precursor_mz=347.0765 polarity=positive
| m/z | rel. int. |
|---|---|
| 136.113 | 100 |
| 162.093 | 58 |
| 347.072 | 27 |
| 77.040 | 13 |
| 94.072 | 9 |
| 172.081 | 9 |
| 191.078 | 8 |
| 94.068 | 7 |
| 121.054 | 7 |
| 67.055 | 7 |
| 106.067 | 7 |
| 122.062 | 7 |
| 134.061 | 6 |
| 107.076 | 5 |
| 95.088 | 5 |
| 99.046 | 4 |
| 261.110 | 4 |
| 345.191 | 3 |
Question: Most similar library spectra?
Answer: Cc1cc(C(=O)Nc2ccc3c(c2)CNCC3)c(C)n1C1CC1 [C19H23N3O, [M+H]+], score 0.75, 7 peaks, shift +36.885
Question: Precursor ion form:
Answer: [M+H]+
Question: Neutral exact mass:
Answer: 346.0681
Question: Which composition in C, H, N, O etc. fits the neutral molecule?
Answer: C17H19BrN2O
Question: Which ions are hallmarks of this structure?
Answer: 77.040 = phenyl
Question: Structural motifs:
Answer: amide; benzene ring; aryl bromide
Question: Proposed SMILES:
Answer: Cc1cc(Br)ccc1NC(=O)c1cc(C)n(C2CC2)c1C
Question: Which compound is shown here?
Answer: N-(4-bromo-2-methylphenyl)-1-cyclopropyl-2,5-dimethyl-1H-pyrrole-3-carboxamide
Question: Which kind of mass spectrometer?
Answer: Bruker timsTOF Pro 2
Question: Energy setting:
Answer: stepped 20/40/60 eV
Question: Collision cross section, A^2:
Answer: 177.5
